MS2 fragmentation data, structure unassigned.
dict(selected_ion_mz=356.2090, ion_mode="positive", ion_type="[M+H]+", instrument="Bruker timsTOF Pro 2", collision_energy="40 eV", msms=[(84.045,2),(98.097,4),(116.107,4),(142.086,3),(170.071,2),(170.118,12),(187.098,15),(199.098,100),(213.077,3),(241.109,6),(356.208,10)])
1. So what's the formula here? C19H25N5O2
2. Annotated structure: O1C(C)CN(C(=O)CCNc2cc(C)nc(-c3ccncc3)n2)CC1C
3. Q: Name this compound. 1-(2,6-dimethylmorpholin-4-yl)-3-{[6-methyl-2-(pyridin-4-yl)pyrimidin-4-yl]amino}propan-1-one
